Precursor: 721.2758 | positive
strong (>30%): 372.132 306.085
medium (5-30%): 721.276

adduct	[2M+Na]+
formula	C20H19N3O3
fragments	372.132 C20H19N3NaO3+; 306.085 C15H13N3NaO3+
smiles	Cc1cc2cc(NC(=O)CN3C(=O)C4C5C=CC(C5)C4C3=O)ccc2[nH]1
instrument	Bruker timsTOF Pro 2
collision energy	20/40/60 eV combined
ccs	258.2
